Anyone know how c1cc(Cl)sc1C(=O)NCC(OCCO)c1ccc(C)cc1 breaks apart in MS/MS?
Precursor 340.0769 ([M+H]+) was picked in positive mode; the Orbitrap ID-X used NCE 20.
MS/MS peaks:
High (>30%)	144.9508, 278.0401
Mid (5-30%)	119.0490, 160.0756
Low (<5%)	235.0343
